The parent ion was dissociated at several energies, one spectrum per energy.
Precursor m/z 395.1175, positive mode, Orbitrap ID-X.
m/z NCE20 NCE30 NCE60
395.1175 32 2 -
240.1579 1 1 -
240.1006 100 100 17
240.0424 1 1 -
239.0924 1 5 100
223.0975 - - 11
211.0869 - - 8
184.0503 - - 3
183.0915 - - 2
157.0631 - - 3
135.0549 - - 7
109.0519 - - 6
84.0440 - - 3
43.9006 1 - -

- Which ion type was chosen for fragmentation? [M+H]+
- Assigned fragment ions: 239.0924 C13H11N4O+; 223.0975 C13H11N4+
- Formula: C20H18N4O3S
- Resolved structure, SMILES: Cc1ccc(S(=O)(=O)c2c(Nc3ccccc3)[nH]n3c(=O)cc(C)nc23)cc1
